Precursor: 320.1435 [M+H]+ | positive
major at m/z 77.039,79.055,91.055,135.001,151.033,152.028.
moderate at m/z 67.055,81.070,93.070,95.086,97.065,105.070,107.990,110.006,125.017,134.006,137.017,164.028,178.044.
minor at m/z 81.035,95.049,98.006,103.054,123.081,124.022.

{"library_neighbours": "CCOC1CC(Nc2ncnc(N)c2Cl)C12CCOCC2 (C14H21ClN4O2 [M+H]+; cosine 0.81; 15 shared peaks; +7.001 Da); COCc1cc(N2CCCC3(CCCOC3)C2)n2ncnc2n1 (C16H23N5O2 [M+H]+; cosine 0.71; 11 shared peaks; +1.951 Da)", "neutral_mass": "319.1354", "formula": "C16H21N3O2S", "smiles": "CCOC1CC(Nc2ncnc3sccc23)C12CCOCC2", "instrument": "Bruker timsTOF Pro 2", "collision_energy": "60 eV", "ccs": "176.7"}
